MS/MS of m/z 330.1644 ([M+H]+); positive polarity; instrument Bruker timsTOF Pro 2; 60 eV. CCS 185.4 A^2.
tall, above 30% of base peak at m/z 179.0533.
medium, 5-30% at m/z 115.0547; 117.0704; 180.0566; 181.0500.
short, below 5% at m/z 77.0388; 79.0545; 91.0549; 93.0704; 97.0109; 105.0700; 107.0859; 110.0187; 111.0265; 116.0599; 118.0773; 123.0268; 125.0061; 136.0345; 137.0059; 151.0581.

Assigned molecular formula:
C18H23N3OS
Molecular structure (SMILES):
O=C(c1cc2c(s1)CCCCC2)N1CCCC(n2ccnc2)C1
